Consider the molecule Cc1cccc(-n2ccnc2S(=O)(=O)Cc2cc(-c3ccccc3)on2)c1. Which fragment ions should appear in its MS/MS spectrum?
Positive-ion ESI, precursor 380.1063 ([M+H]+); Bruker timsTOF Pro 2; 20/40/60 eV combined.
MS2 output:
> 380.108/1000 (C20H18N3O3S+)
> 316.146/331
> 177.049/46 (C9H9N2S+)
> 171.093/103
> 159.092/110 (C10H11N2+)
> 158.071/112
> 146.061/102 (C9H8NO+)
> 130.066/163 (C9H8N+)
> 118.066/47 (C8H8N+)
> 105.035/130
> 103.055/156
> 77.039/76 (C6H5+)
